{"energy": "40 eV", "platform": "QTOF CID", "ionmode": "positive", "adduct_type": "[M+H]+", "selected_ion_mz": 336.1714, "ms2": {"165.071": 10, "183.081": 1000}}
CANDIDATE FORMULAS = C15H24F3N3S (-0.5 ppm), C20H21N3O2 (+2.2 ppm), C17H25ClF3N (+4.1 ppm); 37 CHNOPSFCl formulas within 10 ppm
FORMULA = C20H21N3O2
SMILES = O=C(CCCn1ccnc1)NCc1ccc(-c2ccc(O)cc2)cc1
